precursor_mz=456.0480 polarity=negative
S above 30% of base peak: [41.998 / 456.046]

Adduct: [M-H]-
Formula: C18H14F3N3O6S
Fragments: 41.998 CNO-
Rdbe: 12
Smiles: Cc1cc(-n2c(=O)[nH]c(=O)n(C)c2=O)ccc1Oc1ccc(S(=O)(=O)C(F)(F)F)cc1
Name: Ponazuril
Instrument: Orbitrap ID-X
Collision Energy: NCE 20%
